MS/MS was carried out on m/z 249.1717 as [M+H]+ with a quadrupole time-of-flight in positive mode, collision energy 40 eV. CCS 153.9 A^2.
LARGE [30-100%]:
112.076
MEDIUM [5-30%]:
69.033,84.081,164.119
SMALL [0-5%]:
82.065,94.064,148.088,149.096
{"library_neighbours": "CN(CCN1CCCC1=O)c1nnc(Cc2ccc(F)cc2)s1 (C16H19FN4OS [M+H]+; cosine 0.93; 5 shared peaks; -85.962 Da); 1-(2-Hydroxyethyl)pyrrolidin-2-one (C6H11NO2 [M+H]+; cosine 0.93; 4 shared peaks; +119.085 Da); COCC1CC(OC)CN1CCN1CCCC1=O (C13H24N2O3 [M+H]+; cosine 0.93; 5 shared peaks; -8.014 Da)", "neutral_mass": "248.1637", "candidate_formulas": "C13H20N4O (+2.9 ppm), C11H25N2O2P (-3.8 ppm), C12H25ClN2O (-4.5 ppm), C13H28S2 (+4.8 ppm), C12H24O5 (+8.3 ppm); 6 CHNOPSFCl formulas within 10 ppm", "formula": "C13H20N4O", "fragments": "164.119 C9H14N3+; 148.088 C8H10N3+; 112.076 C6H10NO+; 84.081 C5H10N+; 69.033 C4H5O+", "rdbe": "6", "smiles": "Cc1cnc(C)c(N(C)CCN2CCCC2=O)n1"}
